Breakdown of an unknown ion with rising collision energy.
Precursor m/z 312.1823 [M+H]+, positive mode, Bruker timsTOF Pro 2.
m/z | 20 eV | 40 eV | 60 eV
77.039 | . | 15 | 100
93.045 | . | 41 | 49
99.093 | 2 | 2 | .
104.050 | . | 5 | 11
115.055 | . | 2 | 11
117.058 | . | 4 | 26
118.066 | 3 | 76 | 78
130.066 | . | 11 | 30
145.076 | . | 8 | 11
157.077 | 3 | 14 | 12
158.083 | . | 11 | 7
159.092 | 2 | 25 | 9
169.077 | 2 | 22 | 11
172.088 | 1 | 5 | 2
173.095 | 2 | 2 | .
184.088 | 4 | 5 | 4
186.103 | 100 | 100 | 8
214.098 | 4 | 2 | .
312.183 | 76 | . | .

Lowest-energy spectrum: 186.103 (C11H12N3+) on top. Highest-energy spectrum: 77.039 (C6H5+) on top.
Peak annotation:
186.103 C11H12N3+; 169.077 C11H9N2+; 159.092 C10H11N2+; 158.083 C10H10N2+; 157.077 C10H9N2+; 145.076 C9H9N2+; 93.045 C5H5N2+; 77.039 C6H5+
Formula:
C17H21N5O
Molecular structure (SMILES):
CCCCc1noc(CNc2cnn(-c3ccccc3)c2C)n1
What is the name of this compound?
N-[(3-butyl-1,2,4-oxadiazol-5-yl)methyl]-5-methyl-1-phenyl-1H-pyrazol-4-amine
